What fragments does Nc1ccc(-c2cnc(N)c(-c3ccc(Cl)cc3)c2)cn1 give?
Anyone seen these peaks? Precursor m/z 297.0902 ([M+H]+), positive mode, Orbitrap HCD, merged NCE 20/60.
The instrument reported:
143.073	37
205.076	30
217.077	27
218.084	260
219.092	37
227.060	21	C16H7N2+
228.069	165	C16H8N2+
244.087	346	C16H10N3+
245.095	294	C16H11N3+
253.053	86
261.114	96	C16H13N4+
263.037	111	C16H8ClN2+
270.080	27
280.064	186	C16H11ClN3+
297.091	999	C16H14ClN4+
